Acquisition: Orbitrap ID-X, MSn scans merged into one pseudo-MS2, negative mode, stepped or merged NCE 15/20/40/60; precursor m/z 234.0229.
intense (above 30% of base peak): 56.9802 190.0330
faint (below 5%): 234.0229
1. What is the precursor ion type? [M-H]-
2. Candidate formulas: C11H9NO3S (-0.6 ppm), C9H3F2N5O (-1.7 ppm), C8H7F2NO5 (+4.0 ppm), C6H9F4NO2S (+5.0 ppm); 10 CHNOPSFCl formulas within 5 ppm
3. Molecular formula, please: C11H9NO3S
4. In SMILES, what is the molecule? COc1ccc(-c2ncc(C(=O)O)s2)cc1
